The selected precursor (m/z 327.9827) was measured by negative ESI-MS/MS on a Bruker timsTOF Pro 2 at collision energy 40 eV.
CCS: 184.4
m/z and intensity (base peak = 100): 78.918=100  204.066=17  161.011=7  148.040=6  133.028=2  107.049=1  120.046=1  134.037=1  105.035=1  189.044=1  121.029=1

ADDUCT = [M-H]-
NEUTRAL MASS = 328.9899
PRECURSOR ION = C12H11BrNO5-
FRAGMENTS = 204.066 C11H10NO3-; 148.040 C8H6NO2-; 78.918 Br-
DIAGNOSTIC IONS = 78.918 = bromide
FORMULA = C12H12BrNO5
RDBE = 7
GROUPS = carboxylic acid; amide; benzene ring; aryl bromide
SMILES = CC(NC(=O)c1cc(Br)c2c(c1)OCCO2)C(=O)O
